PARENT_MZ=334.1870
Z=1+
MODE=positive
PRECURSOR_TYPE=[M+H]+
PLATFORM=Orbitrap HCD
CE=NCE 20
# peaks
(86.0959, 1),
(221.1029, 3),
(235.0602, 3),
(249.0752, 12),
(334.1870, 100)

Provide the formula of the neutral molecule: C16H23N5O3. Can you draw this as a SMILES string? Cc1cn2c3c(=O)n(CCC(C)C)c(=O)n(C)c3nc2n1CCO.
